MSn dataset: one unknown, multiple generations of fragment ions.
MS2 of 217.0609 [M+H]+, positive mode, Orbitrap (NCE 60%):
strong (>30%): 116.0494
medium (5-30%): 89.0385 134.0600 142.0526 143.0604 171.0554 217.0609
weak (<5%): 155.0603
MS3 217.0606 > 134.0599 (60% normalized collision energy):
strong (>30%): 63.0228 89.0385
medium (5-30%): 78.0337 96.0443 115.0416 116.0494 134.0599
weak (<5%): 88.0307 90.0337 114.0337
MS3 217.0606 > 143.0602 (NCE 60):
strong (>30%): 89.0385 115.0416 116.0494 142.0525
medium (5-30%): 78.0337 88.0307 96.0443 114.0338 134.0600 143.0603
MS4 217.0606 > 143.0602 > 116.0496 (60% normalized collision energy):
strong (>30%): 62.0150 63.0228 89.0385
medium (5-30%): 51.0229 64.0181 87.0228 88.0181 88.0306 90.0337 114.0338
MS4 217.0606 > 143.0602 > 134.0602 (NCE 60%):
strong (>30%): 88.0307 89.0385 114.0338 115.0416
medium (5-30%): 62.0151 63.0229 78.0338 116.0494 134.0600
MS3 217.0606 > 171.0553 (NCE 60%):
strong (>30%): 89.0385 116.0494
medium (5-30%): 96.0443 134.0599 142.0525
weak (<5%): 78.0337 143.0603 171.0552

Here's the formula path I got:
C11H9N2O3+ -(C2H2O3)-> C9H7N2+ -(CHN)-> C8H6N+
C11H9N2O3+ -(CH2O2)-> C10H7N2O+
Formula: C11H8N2O3
Smiles: O=C(O)c1ccc(-c2ccccn2)[nH]c1=O
